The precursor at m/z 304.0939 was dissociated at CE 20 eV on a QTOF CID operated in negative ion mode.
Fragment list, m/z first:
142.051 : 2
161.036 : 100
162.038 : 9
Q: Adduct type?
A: [M-H]-
Q: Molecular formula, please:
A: C14H15N3O5
Q: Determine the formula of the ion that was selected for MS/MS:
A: C14H14N3O5-
Q: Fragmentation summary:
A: 161.036 C8H5N2O2-
Q: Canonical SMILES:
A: CC(OC(=O)CCn1c(=O)[nH]c(=O)c2ccccc21)C(N)=O
